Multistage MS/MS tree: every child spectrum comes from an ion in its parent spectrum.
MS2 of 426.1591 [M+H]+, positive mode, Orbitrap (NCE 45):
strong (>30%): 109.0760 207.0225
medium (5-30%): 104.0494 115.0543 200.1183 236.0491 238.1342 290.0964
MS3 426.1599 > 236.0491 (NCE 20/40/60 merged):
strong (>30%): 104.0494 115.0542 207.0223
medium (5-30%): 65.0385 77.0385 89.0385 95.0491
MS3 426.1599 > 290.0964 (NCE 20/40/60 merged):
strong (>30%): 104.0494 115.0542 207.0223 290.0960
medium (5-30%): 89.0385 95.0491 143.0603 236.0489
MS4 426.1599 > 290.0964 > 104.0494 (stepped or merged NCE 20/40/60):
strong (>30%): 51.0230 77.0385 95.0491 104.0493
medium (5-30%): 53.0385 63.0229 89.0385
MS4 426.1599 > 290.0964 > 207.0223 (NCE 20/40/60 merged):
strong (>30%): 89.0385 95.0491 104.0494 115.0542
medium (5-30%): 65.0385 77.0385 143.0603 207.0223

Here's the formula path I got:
C21H24N5O3S+ -(C11H14N2O)-> C10H10N3O2S+
C21H24N5O3S+ -(C7H8N2O)-> C14H16N3O2S+ -(C5H9N)-> C9H7N2O2S+
1. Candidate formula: C21H23N5O3S
2. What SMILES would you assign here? Cc1ccc(NC(=O)C2CCCN(S(=O)(=O)c3cnn(-c4ccccc4)c3)C2)nc1
